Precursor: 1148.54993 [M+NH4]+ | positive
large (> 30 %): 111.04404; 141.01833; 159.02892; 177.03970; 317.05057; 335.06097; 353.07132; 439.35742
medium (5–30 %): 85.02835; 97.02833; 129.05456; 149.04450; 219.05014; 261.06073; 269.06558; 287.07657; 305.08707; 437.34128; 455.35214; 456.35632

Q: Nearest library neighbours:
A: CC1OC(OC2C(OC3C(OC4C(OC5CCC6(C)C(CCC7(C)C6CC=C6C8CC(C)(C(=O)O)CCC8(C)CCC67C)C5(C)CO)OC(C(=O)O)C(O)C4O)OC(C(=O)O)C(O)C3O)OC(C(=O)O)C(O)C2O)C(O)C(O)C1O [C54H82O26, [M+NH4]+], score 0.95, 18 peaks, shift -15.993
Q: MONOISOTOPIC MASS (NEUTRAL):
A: 1130.5145
Q: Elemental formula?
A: C54H82O25
Q: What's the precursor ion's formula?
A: C54H86NO25+
Q: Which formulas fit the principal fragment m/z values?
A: 439.35742 C30H47O2+, 305.08707 C12H17O9+, 287.07657 C12H15O8+, 261.06073 C10H13O8+, 129.05456 C6H9O3+, 111.04404 C6H7O2+, 97.02833 C5H5O2+, 85.02835 C4H5O2+
Q: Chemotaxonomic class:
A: Lipids and lipid-like molecules > Prenol lipids > Terpene glycosides
Q: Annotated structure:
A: CC1OC(OC2C(OC3C(OC4C(OC5CCC6(C)C(CCC7(C)C6CC=C6C8CC(C)(C(=O)O)CCC8(C)CCC67C)C5(C)C)OC(C(=O)O)C(O)C4O)OC(C(=O)O)C(O)C3O)OC(C(=O)O)C(O)C2O)C(O)C(O)C1O
Q: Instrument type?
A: Orbitrap ID-X
Q: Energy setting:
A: NCE 20
